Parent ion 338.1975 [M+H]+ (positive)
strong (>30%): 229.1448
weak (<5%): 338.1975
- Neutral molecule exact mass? 337.1903
- Top-ranked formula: C19H23N5O
- Annotate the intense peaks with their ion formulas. 229.1448 C13H17N4+
- 2D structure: C1C(COc2cccc(C)n2)CCCN1c1nc2cccnc2n1C
- Instrument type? Orbitrap ID-X
- Collision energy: 20% (normalized)
